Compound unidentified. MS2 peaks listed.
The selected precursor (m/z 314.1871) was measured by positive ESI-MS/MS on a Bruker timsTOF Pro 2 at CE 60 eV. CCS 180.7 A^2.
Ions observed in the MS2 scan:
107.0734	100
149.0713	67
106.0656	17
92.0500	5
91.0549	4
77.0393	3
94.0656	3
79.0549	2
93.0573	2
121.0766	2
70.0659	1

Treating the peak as [M+H]+ leaves a neutral of 314.1871 - 1.0073 = 313.1798 Da.
For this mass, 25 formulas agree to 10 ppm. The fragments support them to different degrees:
C11H23N9S +0.4 ppm, 100%
C15H24FN3O3 -1.1 ppm, 100%
C18H23N3O2 +2.5 ppm, 100%
C13H24ClN7 +5.3 ppm, 100%
C13H21F2N7 -9.0 ppm, 100%
In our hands C18H23N3O2 and C11H23N9S covered the product ions equally; we went with C18H23N3O2 (+2.5 ppm, RDBE 9).
Subformula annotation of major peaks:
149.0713 C8H9N2O+, loss of C10H15NO
107.0734 C7H9N+, loss of C11H15N2O2
106.0656 C7H8N+, loss of C11H16N2O2
92.0500 C6H6N+, loss of C12H18N2O2
91.0549 C7H7+, loss of C11H17N3O2
Formula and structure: C18H23N3O2; CCc1ccc(C2CCCN2C(=O)NCc2ccc(C)nc2)o1
